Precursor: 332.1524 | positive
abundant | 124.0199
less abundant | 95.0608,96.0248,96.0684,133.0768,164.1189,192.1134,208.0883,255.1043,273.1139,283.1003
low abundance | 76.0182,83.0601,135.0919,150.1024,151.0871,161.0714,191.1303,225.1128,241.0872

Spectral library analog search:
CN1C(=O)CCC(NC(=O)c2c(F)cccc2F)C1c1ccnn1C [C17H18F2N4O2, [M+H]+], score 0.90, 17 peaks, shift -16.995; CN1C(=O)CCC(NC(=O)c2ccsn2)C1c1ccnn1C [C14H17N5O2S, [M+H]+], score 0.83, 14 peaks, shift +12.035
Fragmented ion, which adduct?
[M+H]+
Monoisotopic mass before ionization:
331.1445
From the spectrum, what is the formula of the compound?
C16H18FN5O2
What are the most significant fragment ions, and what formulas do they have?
273.1139 C14H14FN4O+, 255.1043 C14H12FN4+, 192.1134 C10H14N3O+, 124.0199 C6H3FNO+, 96.0248 C5H3FN+
Canonical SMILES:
CN1C(=O)CCC(NC(=O)c2ccncc2F)C1c1ccnn1C
Instrument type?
Bruker timsTOF Pro 2
Collision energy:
40 eV
Collision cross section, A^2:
179.0
